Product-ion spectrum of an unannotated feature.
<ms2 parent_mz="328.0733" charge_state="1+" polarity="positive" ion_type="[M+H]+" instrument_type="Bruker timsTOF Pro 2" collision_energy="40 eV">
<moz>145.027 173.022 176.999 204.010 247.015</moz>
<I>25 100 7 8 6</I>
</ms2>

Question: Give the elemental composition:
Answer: C14H12F3N3OS
Question: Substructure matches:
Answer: amide, benzene ring, aryl fluoride
Question: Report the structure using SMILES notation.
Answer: CC1(c2nsc(NC(=O)c3ccc(C(F)F)c(F)c3)n2)CC1
Question: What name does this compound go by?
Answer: 4-(difluoromethyl)-3-fluoro-N-[3-(1-methylcyclopropyl)-1,2,4-thiadiazol-5-yl]benzamide
